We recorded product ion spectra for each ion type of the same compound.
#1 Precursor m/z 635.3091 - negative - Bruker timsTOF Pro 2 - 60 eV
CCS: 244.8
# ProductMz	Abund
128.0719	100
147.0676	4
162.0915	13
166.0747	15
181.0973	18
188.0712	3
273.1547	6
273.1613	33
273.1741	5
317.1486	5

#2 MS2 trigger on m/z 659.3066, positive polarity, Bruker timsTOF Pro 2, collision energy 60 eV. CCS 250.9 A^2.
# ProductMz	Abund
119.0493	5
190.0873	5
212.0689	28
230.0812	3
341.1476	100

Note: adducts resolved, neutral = 318.1582 from 635.3091 as [2M-H]-; 318.1587 from 659.3066 as [2M+Na]+.
1. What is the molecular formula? C17H22N2O4
2. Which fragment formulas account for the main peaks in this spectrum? from the [2M+Na]+ precursor, 341.1476 C17H22N2NaO4+, 212.0689 C11H11NNaO2+, 190.0873 C11H12NO2+, 119.0493 C8H7O+
3. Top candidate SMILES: C1CCC(C(=O)O)CN1C(=O)CN(C)C(=O)c1ccc(C)cc1
